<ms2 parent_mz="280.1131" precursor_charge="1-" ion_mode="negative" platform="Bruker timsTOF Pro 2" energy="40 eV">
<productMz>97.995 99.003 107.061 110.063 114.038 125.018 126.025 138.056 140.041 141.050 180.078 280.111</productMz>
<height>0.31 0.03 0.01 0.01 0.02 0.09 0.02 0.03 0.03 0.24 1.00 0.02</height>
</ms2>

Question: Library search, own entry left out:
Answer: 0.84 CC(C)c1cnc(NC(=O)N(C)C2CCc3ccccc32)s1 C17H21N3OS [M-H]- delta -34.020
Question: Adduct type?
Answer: [M-H]-
Question: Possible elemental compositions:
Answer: C11H13F2N7 (+1.2 ppm), C13H19N3O2S (+2.1 ppm), C10H17F6NO (-3.8 ppm), C11H24NO3PS (-3.8 ppm); 21 CHNOPSFCl formulas within 10 ppm
Question: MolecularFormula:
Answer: C13H19N3O2S
Question: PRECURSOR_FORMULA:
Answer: C13H18N3O2S-
Question: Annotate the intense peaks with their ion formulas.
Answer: 141.050 C6H9N2S-; 125.018 C5H5N2S-; 97.995 C3H2N2S-
Question: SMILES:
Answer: CC1CC(=O)NC(C(=O)Nc2ncc(C(C)C)s2)C1
